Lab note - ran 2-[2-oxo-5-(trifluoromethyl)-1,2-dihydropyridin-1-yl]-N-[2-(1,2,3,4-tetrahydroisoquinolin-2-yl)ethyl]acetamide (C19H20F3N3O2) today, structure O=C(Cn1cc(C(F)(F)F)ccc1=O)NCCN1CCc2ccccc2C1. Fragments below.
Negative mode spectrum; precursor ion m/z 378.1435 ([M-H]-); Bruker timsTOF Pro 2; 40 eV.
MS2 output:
110.042:999 128.030:76[C6H4F2N-] 129.015:28 156.027:340[C7H4F2NO-] 176.034:147[C7H5F3NO-]
